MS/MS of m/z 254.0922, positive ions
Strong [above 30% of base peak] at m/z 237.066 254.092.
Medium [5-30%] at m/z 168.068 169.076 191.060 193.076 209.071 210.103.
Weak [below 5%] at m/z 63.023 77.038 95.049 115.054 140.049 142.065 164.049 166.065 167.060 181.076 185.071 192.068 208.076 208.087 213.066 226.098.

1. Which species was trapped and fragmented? [M+H]+
2. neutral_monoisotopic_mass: 253.0851
3. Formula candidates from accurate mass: C14H11N3O2 (-0.8 ppm), C7H11N9S (-3.5 ppm), C9H14F3N3S (-4.5 ppm), C8H17Cl2N5 (-4.7 ppm); 8 CHNOPSFCl formulas within 5 ppm
4. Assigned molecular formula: C14H11N3O2
5. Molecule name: 3-methyl-1-phenyl-1H-pyrazolo[3,4-b]pyridine-5-carboxylic acid
6. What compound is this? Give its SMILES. Cc1nn(-c2ccccc2)c2ncc(C(=O)O)cc12
7. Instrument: Orbitrap ID-X
8. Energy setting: NCE 20/45/60 merged
